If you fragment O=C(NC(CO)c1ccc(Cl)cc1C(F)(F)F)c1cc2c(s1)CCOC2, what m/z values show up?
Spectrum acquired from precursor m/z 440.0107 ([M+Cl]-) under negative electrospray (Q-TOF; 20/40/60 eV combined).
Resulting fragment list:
strong (>30%): 404.034 [C17H14ClF3NO3S-] 374.024 [C16H12ClF3NO2S-] 304.001
medium (5-30%): 440.010 354.017 [C16H11ClF2NO2S-] 334.011 [C16H10ClFNO2S-]
weak (<5%): 288.026 [C15H11ClNOS-] 282.988 276.993 276.987 258.015 233.994 [C9H4ClF3NO-] 109.012 [C6H5S-]
CCS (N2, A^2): 266.1
